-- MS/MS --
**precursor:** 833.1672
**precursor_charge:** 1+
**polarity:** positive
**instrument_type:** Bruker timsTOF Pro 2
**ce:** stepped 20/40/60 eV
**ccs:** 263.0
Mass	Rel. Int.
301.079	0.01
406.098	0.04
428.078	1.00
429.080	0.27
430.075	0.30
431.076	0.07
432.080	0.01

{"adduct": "[2M+Na]+", "formula": "C22H16ClN3O3"}
